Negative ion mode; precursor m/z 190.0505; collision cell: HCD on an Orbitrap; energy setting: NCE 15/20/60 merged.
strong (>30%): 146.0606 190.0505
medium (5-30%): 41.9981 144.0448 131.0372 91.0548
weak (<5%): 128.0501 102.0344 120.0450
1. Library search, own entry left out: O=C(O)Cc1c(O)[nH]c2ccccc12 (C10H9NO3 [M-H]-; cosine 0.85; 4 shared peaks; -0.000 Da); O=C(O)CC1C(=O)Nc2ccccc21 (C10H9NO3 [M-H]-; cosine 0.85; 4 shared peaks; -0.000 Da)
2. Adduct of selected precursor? [M-H]-
3. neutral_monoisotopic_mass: 191.0582
4. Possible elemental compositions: C5H10ClN5O (+2.0 ppm), C10H9NO3 (-2.4 ppm), C5H9F4NO2 (+4.4 ppm); 4 CHNOPSFCl formulas within 5 ppm
5. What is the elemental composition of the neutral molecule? C10H9NO3
6. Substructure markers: 41.9981 = cyanate
7. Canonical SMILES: O=C(O)CN1Cc2ccccc2C1=O
